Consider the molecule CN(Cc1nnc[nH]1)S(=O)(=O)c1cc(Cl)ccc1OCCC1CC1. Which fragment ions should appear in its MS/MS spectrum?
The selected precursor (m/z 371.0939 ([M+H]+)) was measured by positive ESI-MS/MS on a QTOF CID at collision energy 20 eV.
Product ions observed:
69.0707:6[C5H9+] 70.0409:3[C2H4N3+] 113.0829:100[C4H9N4+] 175.0287:21[C4H7N4O2S+] 181.1454:9 303.0323:54[C10H12ClN4O3S+] 371.0947:20[C15H20ClN4O3S+]
